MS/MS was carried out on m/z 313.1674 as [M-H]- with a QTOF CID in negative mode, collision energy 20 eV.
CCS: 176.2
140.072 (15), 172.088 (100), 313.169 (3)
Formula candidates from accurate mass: C17H22N4O2 (+1.3 ppm), C14H23FN4O3 (-2.4 ppm), C15H27N2O3P (-4.0 ppm), C16H27ClN2O2 (-4.5 ppm), C16H26O6 (+5.5 ppm); 29 CHNOPSFCl formulas within 10 ppm. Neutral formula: C17H22N4O2. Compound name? N'-[1-(2-methylphenyl)-1H-pyrazol-5-yl]-N-propylbutanediamide. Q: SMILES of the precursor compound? CCCNC(=O)CCC(=O)Nc1ccnn1-c1ccccc1C.
